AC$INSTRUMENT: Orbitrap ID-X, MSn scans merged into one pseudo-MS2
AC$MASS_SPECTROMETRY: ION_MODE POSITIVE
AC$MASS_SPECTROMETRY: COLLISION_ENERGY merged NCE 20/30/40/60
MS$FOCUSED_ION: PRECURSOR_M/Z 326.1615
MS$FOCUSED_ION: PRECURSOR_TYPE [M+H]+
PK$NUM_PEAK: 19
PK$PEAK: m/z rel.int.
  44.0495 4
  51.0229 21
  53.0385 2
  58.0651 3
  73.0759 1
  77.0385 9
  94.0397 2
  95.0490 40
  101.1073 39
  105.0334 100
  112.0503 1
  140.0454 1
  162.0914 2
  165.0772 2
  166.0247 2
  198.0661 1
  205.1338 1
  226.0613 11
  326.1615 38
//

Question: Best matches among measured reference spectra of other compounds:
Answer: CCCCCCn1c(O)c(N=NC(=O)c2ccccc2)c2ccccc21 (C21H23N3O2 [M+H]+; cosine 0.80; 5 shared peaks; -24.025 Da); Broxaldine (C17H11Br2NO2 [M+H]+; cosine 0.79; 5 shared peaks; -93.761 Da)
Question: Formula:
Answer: C17H19N5O2
Question: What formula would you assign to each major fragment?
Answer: 105.0334 C7H5O+, 101.1073 C5H13N2+, 95.0490 C6H7O+, 77.0385 C6H5+, 51.0229 C4H3+
Question: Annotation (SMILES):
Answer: c1ccc(C(=O)N2CCCN(C(=O)c3nccnc3N)CC2)cc1
